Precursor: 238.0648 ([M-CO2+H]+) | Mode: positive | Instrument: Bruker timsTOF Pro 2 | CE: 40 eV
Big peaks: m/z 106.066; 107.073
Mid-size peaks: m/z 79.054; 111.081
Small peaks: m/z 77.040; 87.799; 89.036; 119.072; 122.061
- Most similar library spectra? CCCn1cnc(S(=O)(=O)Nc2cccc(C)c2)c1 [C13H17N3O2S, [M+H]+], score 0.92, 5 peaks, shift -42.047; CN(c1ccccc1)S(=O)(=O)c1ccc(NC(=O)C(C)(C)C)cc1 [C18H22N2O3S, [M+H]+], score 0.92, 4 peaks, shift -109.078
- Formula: C11H11N3O4S
- Structure, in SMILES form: Cc1cc(NS(=O)(=O)c2cn[nH]c2)ccc1C(=O)O
